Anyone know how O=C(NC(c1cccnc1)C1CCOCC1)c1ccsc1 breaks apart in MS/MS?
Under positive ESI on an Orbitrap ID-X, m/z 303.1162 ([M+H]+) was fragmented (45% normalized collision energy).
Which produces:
{"peak_list": [[80.0493, 76, "C5H6N+"], [92.0493, 261, "C6H6N+"], [93.0571, 188, "C6H7N+"], [107.0602, 761, "C6H7N2+"], [110.9897, 999, "C5H3OS+"], [118.0650, 105, "C8H8N+"], [130.0651, 78, "C9H8N+"], [131.0728, 69, "C9H9N+"], [132.0806, 113, "C9H10N+"], [146.0962, 503, "C10H12N+"], [148.0755, 140, "C9H10NO+"], [148.1119, 150, "C10H14N+"], [158.0962, 90, "C11H12N+"], [176.1070, 831, "C11H14NO+"], [218.0508, 183, "C11H10N2OS+"], [303.1160, 671, "C16H19N2O2S+"]]}
